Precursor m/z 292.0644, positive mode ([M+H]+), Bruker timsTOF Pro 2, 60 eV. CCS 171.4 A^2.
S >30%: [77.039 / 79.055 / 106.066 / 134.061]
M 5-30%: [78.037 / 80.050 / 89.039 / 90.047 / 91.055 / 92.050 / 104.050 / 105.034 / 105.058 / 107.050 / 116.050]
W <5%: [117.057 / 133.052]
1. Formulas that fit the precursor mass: C6H15ClFN5O3S (+1.1 ppm), C11H14FNO5S (-1.9 ppm), C14H13NO4S (+2.0 ppm), C12H15F2NOS2 (+2.8 ppm), C10H13NO9 (-6.6 ppm); 45 CHNOPSFCl formulas within 10 ppm
2. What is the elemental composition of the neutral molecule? C14H13NO4S
3. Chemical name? 3-[(4-hydroxybenzenesulfonyl)methyl]benzamide
4. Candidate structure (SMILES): NC(=O)c1cccc(CS(=O)(=O)c2ccc(O)cc2)c1
